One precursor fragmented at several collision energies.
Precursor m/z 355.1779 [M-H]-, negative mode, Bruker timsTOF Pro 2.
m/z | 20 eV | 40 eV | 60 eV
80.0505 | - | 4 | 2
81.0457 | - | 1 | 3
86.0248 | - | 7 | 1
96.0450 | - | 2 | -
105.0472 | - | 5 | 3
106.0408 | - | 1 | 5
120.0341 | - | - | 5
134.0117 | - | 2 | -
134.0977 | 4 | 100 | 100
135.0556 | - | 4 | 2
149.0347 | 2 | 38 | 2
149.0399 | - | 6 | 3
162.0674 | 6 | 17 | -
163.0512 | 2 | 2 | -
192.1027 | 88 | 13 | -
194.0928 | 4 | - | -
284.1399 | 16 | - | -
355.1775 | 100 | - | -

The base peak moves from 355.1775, C19H23N4O3-, at the lowest energy to 134.0977, C9H12N-, at the highest.
Question: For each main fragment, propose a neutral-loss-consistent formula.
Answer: 284.1399 C16H18N3O2-, 192.1027 C11H14NO2-, 162.0674 C8H8N3O-, 149.0347 C7H5N2O2-, 134.0977 C9H12N-
Question: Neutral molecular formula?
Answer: C19H24N4O3
Question: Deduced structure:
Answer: CCc1cc(NC(=O)C2OCC(=O)N(C)C2c2cnn(C)c2)ccc1C
Question: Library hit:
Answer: rac-(2R,3R)-N-(3-ethyl-4-methylphenyl)-4-methyl-3-(1-methyl-1H-pyrazol-4-yl)-5-oxomorpholine-2-carboxamide
